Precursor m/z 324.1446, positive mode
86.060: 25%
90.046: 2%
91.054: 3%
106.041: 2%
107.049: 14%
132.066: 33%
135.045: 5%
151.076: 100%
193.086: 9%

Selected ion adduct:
[M+H]+
Which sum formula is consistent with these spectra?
C16H21NO6
Parent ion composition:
C16H22NO6+
Functional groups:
carboxylic acid; amide; methoxy; benzene ring; morpholine
Structure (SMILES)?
COc1ccc(CCC(=O)N2CCOCC2C(=O)O)cc1OC
Assigned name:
4-[3-(3,4-dimethoxyphenyl)propanoyl]morpholine-3-carboxylic acid
Instrument:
Bruker timsTOF Pro 2
Energy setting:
20/40/60 eV combined
CCS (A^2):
175.9
